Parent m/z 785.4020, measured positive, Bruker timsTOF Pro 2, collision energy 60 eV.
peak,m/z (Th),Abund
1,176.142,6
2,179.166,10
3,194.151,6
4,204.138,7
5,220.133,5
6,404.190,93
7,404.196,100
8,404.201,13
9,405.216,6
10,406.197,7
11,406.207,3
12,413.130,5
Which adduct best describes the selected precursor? [2M+Na]+. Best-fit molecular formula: C22H27N3O3. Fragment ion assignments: 204.138 C13H18NO+, 176.142 C12H18N+. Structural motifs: amide, lactam, benzene ring. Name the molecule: 1-cyclohexyl-2,5-dimethyl-N-(4-methyl-3-oxo-3,4-dihydro-2H-1,4-benzoxazin-6-yl)-1H-pyrrole-3-carboxamide. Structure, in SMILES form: Cc1cc(C(=O)Nc2ccc3c(c2)N(C)C(=O)CO3)c(C)n1C1CCCCC1.
